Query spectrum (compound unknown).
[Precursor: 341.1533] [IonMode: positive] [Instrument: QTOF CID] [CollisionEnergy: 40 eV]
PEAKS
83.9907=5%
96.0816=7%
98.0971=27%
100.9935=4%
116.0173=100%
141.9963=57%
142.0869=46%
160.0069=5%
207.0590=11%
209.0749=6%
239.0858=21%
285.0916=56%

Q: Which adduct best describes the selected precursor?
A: [M+H]+
Q: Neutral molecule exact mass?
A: 340.1457
Q: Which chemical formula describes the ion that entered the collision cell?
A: C16H25N2O4S+
Q: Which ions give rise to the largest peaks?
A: 285.0916 C12H17N2O4S+; 142.0869 C7H12NO2+; 141.9963 C5H4NO2S+; 116.0173 C4H6NOS+; 98.0971 C6H12N+
Q: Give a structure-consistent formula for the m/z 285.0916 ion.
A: C12H17N2O4S+
Q: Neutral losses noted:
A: C4H8 (butene) to 285.0916
Q: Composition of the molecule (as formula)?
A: C16H24N2O4S
Q: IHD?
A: 6
Q: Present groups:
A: ester, amide, methoxy, piperidine
Q: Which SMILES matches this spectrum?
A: COc1cc(C(=O)N2CCCC(C)C2C(=O)OC(C)(C)C)sn1
